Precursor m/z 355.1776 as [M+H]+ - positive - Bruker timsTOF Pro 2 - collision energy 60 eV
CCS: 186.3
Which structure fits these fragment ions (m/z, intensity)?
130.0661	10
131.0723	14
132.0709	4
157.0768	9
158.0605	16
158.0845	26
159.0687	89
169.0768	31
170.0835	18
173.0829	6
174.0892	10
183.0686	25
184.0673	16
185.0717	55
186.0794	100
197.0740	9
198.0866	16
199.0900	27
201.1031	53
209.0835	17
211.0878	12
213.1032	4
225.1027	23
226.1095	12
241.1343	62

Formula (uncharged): C19H22N4O3. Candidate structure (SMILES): n1(C)cc(OC2CN(c3c(C)cnc4c(OC)cccc34)CC2O)cn1. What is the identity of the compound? (3R,4R)-1-(8-methoxy-3-methylquinolin-4-yl)-4-[(1-methyl-1H-pyrazol-4-yl)oxy]pyrrolidin-3-ol.
